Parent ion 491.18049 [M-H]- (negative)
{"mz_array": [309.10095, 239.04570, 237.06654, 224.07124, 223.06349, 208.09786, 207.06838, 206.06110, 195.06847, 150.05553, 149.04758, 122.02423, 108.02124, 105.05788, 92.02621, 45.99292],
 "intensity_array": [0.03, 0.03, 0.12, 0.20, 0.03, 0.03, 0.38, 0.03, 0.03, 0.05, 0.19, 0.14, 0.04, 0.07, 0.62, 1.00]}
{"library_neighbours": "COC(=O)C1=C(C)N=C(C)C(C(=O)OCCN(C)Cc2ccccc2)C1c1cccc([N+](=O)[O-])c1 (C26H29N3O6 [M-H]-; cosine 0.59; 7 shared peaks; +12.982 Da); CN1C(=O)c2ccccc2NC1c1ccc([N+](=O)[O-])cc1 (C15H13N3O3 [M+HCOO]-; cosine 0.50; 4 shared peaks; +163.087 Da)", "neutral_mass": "492.1897", "formula": "C27H28N2O7", "class": "Pyridines and derivatives / Hydropyridines", "smiles": "COCCOC(=O)C1=C(C)NC(C)=C(C(=O)OCC=Cc2ccccc2)C1c1cccc([N+](=O)[O-])c1", "name": "cilnidipine", "instrument": "Orbitrap ID-X", "collision_energy": "NCE 60"}
